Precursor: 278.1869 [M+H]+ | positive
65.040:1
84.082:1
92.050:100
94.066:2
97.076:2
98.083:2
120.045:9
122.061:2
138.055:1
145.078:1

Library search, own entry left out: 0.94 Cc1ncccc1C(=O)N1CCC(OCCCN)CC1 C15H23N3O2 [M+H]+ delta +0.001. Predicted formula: C15H23N3O2. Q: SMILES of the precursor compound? Cc1cncc(C(=O)N2CCN(CC(C)O)CC2C)c1. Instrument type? Bruker timsTOF Pro 2. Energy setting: 60 eV. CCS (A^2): 170.3.
